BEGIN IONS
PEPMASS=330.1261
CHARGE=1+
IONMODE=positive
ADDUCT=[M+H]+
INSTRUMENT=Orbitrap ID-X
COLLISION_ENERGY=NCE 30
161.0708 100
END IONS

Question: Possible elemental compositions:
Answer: C8H21FN7O2PS (-3.3 ppm), C17H16FN3O3 (+3.8 ppm), C14H21Cl2N5 (+4.3 ppm), C15H18F3N3S (+4.5 ppm); 28 CHNOPSFCl formulas within 5 ppm
Question: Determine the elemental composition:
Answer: C17H16FN3O3
Question: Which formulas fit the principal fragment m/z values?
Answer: 161.0708 C9H9N2O+
Question: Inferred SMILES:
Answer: Cn1nc(CNC(=O)COc2ccccc2F)cc1-c1ccco1
